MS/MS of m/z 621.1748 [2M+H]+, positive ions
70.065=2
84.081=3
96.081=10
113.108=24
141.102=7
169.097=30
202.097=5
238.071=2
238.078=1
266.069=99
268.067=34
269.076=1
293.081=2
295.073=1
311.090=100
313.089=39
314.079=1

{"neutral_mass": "310.0833", "formula": "C13H15ClN4O3", "fragments": "266.069 C12H13ClN3O2+, 202.097 C11H12N3O+, 141.102 C7H13N2O+, 113.108 C6H13N2+, 96.081 C6H10N+, 84.081 C5H10N+", "smiles": "Clc1ccc(-c2noc(CN3CCCCC(N)C3=O)n2)o1", "instrument": "Bruker timsTOF Pro 2", "collision_energy": "40 eV", "ccs": "230.8"}
